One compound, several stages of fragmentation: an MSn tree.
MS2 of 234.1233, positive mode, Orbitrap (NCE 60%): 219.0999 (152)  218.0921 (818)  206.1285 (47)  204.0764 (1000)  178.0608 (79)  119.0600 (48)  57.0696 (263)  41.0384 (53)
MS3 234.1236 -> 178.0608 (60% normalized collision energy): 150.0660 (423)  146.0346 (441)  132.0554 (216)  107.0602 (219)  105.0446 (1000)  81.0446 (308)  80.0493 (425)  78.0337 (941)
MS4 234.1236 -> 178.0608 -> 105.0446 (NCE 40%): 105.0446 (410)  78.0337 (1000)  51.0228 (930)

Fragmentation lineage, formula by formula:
C12H16N3O2+ -(C4H8)-> C8H8N3O2+
Question: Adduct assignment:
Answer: [M+H]+
Question: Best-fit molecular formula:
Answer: C12H15N3O2
Question: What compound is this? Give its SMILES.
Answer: Cn1nc(C(C)(C)C)c2cc(C(=O)O)cnc21
